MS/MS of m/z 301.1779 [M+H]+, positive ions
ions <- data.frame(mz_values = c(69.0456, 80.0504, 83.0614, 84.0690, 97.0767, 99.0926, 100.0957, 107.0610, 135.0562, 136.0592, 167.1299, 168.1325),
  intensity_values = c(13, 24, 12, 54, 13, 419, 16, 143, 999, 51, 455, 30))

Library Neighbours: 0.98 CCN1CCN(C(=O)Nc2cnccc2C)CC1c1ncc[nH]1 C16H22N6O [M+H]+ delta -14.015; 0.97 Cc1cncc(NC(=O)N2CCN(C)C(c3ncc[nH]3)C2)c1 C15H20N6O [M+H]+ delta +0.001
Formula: C15H20N6O
Fragments: 167.1299 C8H15N4+, 135.0562 C7H7N2O+, 107.0610 C6H7N2+, 99.0926 C5H11N2+, 84.0690 C4H8N2+
Name: 3-(1H-imidazol-2-yl)-4-methyl-N-(4-methylpyridin-3-yl)piperazine-1-carboxamide
Smiles: c1cncc(NC(=O)N2CCN(C)C(c3ncc[nH]3)C2)c1C
Instrument: Bruker timsTOF Pro 2
Collision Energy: 20/40/60 eV combined
Ccs: 168.7
